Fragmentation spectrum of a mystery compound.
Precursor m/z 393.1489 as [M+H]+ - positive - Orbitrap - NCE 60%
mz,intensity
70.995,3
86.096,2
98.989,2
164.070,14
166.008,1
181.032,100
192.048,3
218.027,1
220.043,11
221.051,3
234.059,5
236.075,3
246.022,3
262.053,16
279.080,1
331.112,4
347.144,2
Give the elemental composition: C19H24N2O5S. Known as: EiM08-12818. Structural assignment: COc1ccc(-c2nc(C)c(C(=O)NC(CC(C)C)C(=O)O)s2)cc1OC.
